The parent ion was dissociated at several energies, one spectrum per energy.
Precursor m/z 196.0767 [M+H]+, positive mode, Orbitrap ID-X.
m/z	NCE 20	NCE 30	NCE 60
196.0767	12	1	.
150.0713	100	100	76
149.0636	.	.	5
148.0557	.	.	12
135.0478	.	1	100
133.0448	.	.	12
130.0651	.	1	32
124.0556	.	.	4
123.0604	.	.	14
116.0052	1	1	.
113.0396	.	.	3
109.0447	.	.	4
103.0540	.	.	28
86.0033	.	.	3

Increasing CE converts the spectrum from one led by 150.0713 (C9H9FN+) to one led by 135.0478 (C8H6FN+).
1. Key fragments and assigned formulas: 150.0713 C9H9FN+; 148.0557 C9H7FN+; 135.0478 C8H6FN+; 133.0448 C9H6F+; 130.0651 C9H8N+; 123.0604 C8H8F+; 103.0540 C8H7+
2. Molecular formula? C10H10FNO2
3. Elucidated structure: C1(C(=O)O)CCNc2cc(F)ccc21
